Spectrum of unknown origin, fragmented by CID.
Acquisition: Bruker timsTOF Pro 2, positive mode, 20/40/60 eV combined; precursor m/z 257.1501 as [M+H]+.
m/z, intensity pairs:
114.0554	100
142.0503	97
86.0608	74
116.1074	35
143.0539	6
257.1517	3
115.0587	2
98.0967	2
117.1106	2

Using [M+H]+, the arithmetic 257.1501 - 1.0073 gives 256.1428 Da for M.
Mass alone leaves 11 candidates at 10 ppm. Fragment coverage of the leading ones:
C12H20N2O4 +2.0 ppm, 97%
C10H22F2N2OS +2.9 ppm, 66%
C13H16N6 -3.2 ppm, 35%
C7H21ClN6O2 +5.4 ppm, 42%
C10H17FN6O -7.7 ppm, 66%
m/z 142.0503 cannot arise from C10H17FN6O, but from C12H20N2O4 it is readily C6H8NO3+.
Most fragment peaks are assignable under C12H20N2O4, so it is kept (+2.0 ppm, RDBE 4).
Which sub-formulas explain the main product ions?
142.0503 C6H8NO3+, loss of C6H13NO
116.1074 C6H14NO+, loss of C6H7NO3
114.0554 C5H8NO2+, loss of C7H13NO2
86.0608 C4H8NO+, loss of C8H13NO3
Likely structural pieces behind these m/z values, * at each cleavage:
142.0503 *C(=O)CN1CCOCC1=O
116.1074 *N1CCCOC(C)C1
114.0554 *CN1CCOCC1=O
Solution: 4-[2-(2-methyl-1,4-oxazepan-4-yl)-2-oxoethyl]morpholin-3-one (C12H20N2O4), SMILES CC1CN(C(=O)CN2CCOCC2=O)CCCO1.
